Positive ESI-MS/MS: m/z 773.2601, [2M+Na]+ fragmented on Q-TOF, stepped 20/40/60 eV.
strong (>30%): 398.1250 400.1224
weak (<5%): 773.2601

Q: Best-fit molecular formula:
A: C19H22ClN3O3
